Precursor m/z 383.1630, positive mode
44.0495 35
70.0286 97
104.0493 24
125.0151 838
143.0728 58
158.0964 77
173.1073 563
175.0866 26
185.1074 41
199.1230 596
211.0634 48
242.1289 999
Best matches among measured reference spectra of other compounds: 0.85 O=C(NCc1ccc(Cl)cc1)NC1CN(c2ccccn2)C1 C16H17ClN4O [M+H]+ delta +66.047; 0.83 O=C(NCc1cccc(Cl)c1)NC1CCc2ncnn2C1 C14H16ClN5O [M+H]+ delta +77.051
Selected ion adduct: [M+H]+
Monoisotopic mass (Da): 382.1560
Which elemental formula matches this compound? C21H23ClN4O
Rings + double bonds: 12
What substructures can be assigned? urea, benzene ring, pyrazole, aryl chloride
Tentative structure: c1cccc(-c2c(C)nn(CCNC(=O)NCc3ccc(Cl)cc3)c2C)c1
MS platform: Orbitrap ID-X
Which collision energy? 60% (normalized)
